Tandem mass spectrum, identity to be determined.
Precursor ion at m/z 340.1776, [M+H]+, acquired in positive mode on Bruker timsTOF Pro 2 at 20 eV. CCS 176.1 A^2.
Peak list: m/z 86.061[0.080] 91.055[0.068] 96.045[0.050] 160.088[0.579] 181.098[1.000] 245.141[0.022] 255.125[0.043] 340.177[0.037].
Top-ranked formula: C18H21N5O2. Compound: 3-(1-benzyl-1H-1,2,4-triazol-5-yl)-4-[(5-methyl-1,2-oxazol-4-yl)methyl]morpholine. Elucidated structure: Cc1oncc1CN1CCOCC1c1ncnn1Cc1ccccc1.
